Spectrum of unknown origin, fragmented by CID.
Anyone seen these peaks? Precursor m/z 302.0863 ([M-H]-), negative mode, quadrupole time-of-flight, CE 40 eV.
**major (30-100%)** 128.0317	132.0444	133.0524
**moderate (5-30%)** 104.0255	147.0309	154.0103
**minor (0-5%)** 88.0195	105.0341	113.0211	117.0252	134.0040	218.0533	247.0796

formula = C14H11F2N5O
smiles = CN(CC(=O)Nc1cc(F)cc(F)c1)c1nccnc1C#N
